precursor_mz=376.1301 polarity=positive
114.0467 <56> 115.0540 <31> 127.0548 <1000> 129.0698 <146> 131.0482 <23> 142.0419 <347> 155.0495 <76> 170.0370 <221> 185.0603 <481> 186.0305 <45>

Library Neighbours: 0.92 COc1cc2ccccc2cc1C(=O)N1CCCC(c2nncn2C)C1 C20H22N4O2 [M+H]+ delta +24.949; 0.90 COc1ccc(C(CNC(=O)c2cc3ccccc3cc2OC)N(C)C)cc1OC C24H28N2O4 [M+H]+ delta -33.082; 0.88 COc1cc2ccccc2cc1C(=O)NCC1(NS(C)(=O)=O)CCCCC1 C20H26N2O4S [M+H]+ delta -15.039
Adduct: [M+H]+
Neutral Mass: 375.1219
Candidate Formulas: C14H14F5N7 (-0.7 ppm), C10H20ClF2N7O4 (-1.4 ppm), C21H17N3O4 (+2.4 ppm), C12H27FN3O3PS2 (+3.4 ppm), C10H20ClF6N5O (-8.6 ppm); 106 CHNOPSFCl formulas within 10 ppm
Formula: C21H17N3O4
Precursor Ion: C21H18N3O4+
Smiles: c1cc(NC(=O)c2cc3ccccc3cc2OC)cc2c(C(=O)OC)n[nH]c12
Name: methyl 5-(3-methoxynaphthalene-2-amido)-1H-indazole-3-carboxylate
Instrument: Bruker timsTOF Pro 2
Collision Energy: 60 eV
Ccs: 195.3
